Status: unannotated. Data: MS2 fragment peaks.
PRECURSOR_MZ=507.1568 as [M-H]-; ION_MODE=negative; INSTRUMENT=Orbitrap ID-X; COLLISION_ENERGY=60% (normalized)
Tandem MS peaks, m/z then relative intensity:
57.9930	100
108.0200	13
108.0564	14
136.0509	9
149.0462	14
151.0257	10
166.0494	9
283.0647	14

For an [M-H]- ion, the uncharged species has mass 507.1568 + 1.0073 = 508.1641 Da.
How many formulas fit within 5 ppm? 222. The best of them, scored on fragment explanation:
C23H24N8O4S -0.1 ppm, 100%
C17H23F3N8O7 -0.2 ppm, 100%
C15H25F5N8O4S +0.2 ppm, 100%
C24H30Cl2N4O4 -0.7 ppm, 100%
Fragment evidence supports C23H24N8O4S and C17H23F3N8O7 equally; accepted formula C23H24N8O4S at -0.1 ppm with RDBE 16.
Product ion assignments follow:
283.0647 C14H11N4OS-, loss of C9H12N4O3
151.0257 C5H3N4O2-, loss of C18H20N4O2S
149.0462 C6H5N4O-, loss of C17H18N4O3S
136.0509 C6H6N3O-, loss of C17H17N5O3S
108.0564 C5H6N3-, loss of C18H17N5O4S
108.0200 C4H2N3O-, loss of C19H21N5O3S
57.9930 CNO2-, loss of C22H23N7O2S
Fragment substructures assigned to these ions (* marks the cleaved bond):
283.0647 *c1nc(-c2ccc(OC)nc2)nc2cc(CN(*)C)sc12
151.0257 *N(*)c1ncc(C(=O)NO)cn1
149.0462 *NC(=O)c1cnc(N(*)C)nc1
136.0509 *C(=O)c1cnc(N(*)C)nc1
It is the C23H24N8O4S compound drawn as c12cc(CN(C)c3ncc(C(=O)NO)cn3)sc1c(N1CCOCC1)nc(-c1ccc(OC)nc1)n2.
Identify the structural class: Diazines / Pyrimidines and pyrimidine derivatives
